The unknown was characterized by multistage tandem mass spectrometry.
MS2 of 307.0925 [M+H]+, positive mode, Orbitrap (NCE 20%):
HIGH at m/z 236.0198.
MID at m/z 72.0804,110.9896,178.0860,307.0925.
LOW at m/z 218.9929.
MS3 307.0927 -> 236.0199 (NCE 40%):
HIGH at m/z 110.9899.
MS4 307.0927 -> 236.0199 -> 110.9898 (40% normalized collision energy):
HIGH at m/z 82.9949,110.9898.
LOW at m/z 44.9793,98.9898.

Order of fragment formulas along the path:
C15H19N2OS2+ -(C4H9N)-> C11H10NOS2+ -(C6H7NS)-> C5H3OS+
formula	C15H18N2OS2
smiles	c1ccc(C(=O)NCC(c2ccsc2)N2CCCC2)s1
